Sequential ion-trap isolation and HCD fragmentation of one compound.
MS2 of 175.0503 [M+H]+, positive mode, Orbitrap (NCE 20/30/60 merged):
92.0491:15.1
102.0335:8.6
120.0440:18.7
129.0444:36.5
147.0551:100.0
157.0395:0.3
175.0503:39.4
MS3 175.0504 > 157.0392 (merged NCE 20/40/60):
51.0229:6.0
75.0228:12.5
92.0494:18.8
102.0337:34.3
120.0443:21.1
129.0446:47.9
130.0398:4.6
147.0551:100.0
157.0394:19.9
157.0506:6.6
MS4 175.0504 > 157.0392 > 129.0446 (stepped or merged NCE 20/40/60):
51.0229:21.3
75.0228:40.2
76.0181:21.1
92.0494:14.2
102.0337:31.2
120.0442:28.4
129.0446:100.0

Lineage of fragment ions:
C9H7N2O2+ -(H2O)-> C9H5N2O+ -(CO)-> C8H5N2+
Q: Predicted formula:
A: C9H6N2O2
Q: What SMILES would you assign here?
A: c1cc(C(=O)O)nc2ncccc12
